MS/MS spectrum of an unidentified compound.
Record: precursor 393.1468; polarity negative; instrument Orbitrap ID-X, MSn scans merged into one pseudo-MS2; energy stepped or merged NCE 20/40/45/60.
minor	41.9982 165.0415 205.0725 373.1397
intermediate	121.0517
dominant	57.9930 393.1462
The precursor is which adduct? [M-H]-
From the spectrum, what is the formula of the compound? C20H19FN6O2
SMILES: O=C(NO)c1cnc(N2CC3C(C2)C3NCc2ccc3cc(F)ccc3n2)nc1
So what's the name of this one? Nanatinostat
